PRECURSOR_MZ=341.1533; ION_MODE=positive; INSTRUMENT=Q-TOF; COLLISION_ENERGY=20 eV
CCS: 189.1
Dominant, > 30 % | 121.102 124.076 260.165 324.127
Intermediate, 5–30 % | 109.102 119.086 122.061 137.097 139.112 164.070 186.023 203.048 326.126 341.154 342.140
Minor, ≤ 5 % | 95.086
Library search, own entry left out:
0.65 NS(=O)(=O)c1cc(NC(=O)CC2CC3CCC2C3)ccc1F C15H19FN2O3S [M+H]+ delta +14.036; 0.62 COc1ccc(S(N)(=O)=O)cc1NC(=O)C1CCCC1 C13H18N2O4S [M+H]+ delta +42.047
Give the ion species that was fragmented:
[M+H]+
Give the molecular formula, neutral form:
C16H24N2O4S
Product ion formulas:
324.127 C16H22NO4S+, 260.165 C16H22NO2+, 124.076 C7H10NO+
Precursor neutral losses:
H3N (ammonia) to 324.127
Compound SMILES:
COc1ccc(S(N)(=O)=O)cc1NC(=O)CCC1CCCCC1
What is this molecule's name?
3-cyclohexyl-N-(2-methoxy-5-sulfamoylphenyl)propanamide
